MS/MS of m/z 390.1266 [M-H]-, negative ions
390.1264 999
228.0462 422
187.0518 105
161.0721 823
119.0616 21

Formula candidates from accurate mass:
C22H18FN3O3 (+1.7 ppm), C17H22ClN7S (-1.8 ppm), C13H28F2N3O2PS2 (+2.6 ppm), C15H28Cl2FNO5 (+2.6 ppm), C12H28Cl2N5O3P (+8.2 ppm); 127 CHNOPSFCl formulas within 10 ppm
Candidate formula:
C22H18FN3O3
Main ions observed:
228.0462 C13H7FNO2-, 187.0518 C10H7N2O2-, 161.0721 C9H9N2O-
To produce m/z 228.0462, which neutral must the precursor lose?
C9H10N2O
SMILES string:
O=C1CCc2ccc(NC(=O)c3cccnc3OCc3ccccc3F)cc2N1
Structure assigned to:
2-[(2-fluorophenyl)methoxy]-N-(2-oxo-1,2,3,4-tetrahydroquinolin-7-yl)pyridine-3-carboxamide
Instrument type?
Bruker timsTOF Pro 2
Collision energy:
20 eV
Collision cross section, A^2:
198.8
